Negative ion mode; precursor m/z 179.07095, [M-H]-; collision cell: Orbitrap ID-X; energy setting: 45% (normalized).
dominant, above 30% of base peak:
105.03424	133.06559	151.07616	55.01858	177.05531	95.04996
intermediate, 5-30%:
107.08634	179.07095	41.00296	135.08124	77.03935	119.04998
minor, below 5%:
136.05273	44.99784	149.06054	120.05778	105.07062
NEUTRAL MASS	180.0786
PRECURSOR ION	C10H11O3-
FRAGMENTS	151.07616 C9H11O2-; 133.06559 C9H9O-; 105.03424 C7H5O-
NEUTRAL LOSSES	CO (carbon monoxide) to 151.07616
FORMULA	C10H12O3
RDBE	5
CLASS	Carbonyl compounds
GROUPS	aldehyde, phenol, benzene ring
NAME	6-ethyl-2,4-dihydroxy-3-methylbenzaldehyde
SMILES	CCc1cc(O)c(C)c(O)c1C=O
